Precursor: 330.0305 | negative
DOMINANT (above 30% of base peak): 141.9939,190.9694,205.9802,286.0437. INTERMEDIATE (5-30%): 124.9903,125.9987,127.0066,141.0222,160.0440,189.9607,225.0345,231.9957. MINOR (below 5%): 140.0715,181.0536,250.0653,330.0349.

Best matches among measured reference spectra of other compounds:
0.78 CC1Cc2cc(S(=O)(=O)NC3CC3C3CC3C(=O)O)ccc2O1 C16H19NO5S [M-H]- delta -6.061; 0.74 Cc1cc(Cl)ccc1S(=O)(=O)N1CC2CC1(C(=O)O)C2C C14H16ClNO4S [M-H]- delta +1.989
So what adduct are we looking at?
[M-H]-
Elemental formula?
C12H14ClN3O4S
Propose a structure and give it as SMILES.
Nc1ncc(Cl)cc1S(=O)(=O)N1C2CCC1C(C(=O)O)C2
Which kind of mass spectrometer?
Bruker timsTOF Pro 2
Which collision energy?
40 eV
CCS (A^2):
168.9
